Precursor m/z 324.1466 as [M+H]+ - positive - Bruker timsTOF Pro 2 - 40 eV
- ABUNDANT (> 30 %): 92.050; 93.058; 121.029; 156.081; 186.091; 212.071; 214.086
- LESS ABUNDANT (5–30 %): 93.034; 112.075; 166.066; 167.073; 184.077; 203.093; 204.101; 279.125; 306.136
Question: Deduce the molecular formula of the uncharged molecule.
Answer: C17H17N5O2
Question: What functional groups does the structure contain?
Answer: amide, benzene ring, pyridine
Question: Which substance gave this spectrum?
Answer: N-(1,5-dimethyl-1H-1,2,4-triazol-3-yl)-3-[(pyridin-3-yl)methoxy]benzamide
Question: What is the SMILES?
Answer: c1(NC(=O)c2cccc(OCc3cccnc3)c2)nc(C)n(C)n1
